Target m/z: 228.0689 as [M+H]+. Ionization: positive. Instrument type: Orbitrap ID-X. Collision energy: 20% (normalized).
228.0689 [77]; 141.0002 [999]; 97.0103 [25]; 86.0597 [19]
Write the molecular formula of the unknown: C10H13NO3S. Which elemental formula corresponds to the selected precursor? C10H14NO3S+. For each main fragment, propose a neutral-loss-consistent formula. 141.0002 C6H5O2S+. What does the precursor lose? C4H9NO (morpholine) to 141.0002. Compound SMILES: O=C(O)c1ccc(CN2CCOCC2)s1.
